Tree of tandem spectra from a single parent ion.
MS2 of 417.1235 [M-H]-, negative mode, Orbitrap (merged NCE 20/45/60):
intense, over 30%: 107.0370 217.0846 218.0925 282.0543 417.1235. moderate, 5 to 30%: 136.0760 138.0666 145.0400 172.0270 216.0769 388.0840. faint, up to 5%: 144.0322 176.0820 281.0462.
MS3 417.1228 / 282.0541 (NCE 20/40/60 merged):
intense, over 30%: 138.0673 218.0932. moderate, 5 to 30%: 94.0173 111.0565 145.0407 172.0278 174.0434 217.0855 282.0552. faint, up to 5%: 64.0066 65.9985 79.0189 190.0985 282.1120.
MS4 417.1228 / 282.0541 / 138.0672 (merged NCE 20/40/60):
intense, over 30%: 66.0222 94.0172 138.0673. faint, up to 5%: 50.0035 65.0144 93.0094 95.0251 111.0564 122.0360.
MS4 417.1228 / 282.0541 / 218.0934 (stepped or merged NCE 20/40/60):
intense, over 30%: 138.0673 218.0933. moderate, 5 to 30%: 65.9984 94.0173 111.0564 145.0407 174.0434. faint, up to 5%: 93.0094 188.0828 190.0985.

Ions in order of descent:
C19H21N4O5S-, minus C8H9NO gives C11H12N3O4S-, minus C5H4O3S gives C6H8N3O-
C19H21N4O5S-, minus C8H9NO gives C11H12N3O4S-, minus O2S gives C11H12N3O2-
1. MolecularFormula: C19H22N4O5S
2. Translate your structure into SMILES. CCOc1ccc(NS(=O)(=O)c2cc(-c3[nH]ncc3C(=O)N(C)C)oc2C)cc1
3. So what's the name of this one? 5-{4-[(4-ETHOXYPHENYL)SULFAMOYL]-5-METHYLFURAN-2-YL}-N,N-DIMETHYL-1H-PYRAZOLE-4-CARBOXAMIDE
